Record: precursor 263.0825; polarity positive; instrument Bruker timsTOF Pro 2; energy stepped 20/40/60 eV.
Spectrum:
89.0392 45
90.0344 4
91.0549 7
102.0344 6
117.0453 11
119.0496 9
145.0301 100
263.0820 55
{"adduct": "[M+H]+", "formula": "C16H10N2O2", "smiles": "c1(NC(=O)c2cc3ccccc3o2)cccc(C#N)c1"}
